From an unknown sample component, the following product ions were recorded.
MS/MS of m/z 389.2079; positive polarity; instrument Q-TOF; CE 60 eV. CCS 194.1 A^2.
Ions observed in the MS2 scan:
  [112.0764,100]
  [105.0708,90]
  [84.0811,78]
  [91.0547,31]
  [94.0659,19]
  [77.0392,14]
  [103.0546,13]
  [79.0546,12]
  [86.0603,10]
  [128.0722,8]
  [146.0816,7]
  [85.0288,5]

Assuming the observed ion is [M+H]+, M is 389.2079 - 1.0073 = 388.2006 Da.
Only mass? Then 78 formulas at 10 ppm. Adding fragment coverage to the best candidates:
C14H28N8O3S +0.3 ppm, 100%
C18H29FN2O6 -0.9 ppm, 100%
C21H28N2O5 +2.1 ppm, 100%
Rather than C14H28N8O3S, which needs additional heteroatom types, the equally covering C21H28N2O5 is selected (+2.1 ppm, RDBE 9).
Fragment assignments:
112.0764 C6H10NO+, loss of C15H19NO4
105.0708 C8H9+, loss of C13H20N2O5
103.0546 C8H7+, loss of C13H22N2O5
94.0659 C6H8N+, loss of C15H21NO5
91.0547 C7H7+, loss of C14H22N2O5; benzyl/tropylium
84.0811 C5H10N+, loss of C16H19NO5; tetrahydropyridinium (piperidine type)
77.0392 C6H5+, loss of C15H24N2O5; phenyl
The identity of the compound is c1ccccc1CCC(=O)N1CCC(C(=O)N2CCOC(CC(=O)O)C2)CC1, formula C21H28N2O5.
